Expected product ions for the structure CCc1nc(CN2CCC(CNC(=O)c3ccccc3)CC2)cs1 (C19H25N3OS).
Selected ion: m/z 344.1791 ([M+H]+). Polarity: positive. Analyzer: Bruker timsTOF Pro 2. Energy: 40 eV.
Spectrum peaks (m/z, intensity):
344.179=3,223.127=5,217.134=2,126.038=100,
105.034=9,96.081=5,70.995=15
Ion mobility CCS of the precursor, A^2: 185.0
